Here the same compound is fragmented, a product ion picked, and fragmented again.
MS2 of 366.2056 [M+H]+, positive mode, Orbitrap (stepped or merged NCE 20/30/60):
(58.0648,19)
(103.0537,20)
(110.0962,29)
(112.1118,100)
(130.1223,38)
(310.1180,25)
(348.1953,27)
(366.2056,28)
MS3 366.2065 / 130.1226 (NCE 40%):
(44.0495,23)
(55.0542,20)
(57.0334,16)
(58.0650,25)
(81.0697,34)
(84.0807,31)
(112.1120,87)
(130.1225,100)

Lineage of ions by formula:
C23H28NO3+, minus C16H12O2 gives C7H16NO+
FORMULA: C23H27NO3
SMILES: CN1CCCCC1COC(=O)C1(O)c2ccccc2CCc2ccccc21
